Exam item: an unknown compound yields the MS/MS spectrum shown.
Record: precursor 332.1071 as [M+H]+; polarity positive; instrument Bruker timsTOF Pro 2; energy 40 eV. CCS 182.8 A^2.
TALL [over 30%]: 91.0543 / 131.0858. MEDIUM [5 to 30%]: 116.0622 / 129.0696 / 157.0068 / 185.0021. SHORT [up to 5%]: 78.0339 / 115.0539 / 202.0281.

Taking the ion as [M+H]+, the neutral mass is 332.1071 - 1.0073 = 331.0998 Da.
Elemental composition C16H17N3O3S (+2.3 ppm, RDBE 10), picked from 67 formulas within 10 ppm.
The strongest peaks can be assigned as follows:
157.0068 C5H5N2O2S+, loss of C11H13NO
131.0858 C10H11+, loss of C6H7N3O3S
129.0696 C10H9+, loss of C6H9N3O3S
116.0622 C9H8+, loss of C7H10N3O3S
91.0543 C7H7+, loss of C9H11N3O3S; benzyl/tropylium
Assign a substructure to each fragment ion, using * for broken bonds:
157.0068 *c1ccc(S(N)(=O)=O)cn1
131.0858 *C1CCc2ccccc2C1
129.0696 *C1CCc2ccccc2C1
116.0622 *CCc1ccccc1C*
The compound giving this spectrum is 5-sulfamoyl-N-(1,2,3,4-tetrahydronaphthalen-2-yl)pyridine-2-carboxamide, C16H17N3O3S, SMILES n1cc(S(N)(=O)=O)ccc1C(=O)NC1CCc2ccccc2C1.
